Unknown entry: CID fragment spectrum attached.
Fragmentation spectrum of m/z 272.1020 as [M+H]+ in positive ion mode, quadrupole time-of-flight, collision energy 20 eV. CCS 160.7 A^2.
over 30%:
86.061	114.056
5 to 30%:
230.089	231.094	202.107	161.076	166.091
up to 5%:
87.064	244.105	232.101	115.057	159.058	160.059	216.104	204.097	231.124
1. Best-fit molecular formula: C14H13N3O3
2. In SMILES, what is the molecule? CC(=O)N(C)Cc1nc(-c2cc3ccccc3o2)no1
3. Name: N-{[3-(1-benzofuran-2-yl)-1,2,4-oxadiazol-5-yl]methyl}-N-methylacetamide
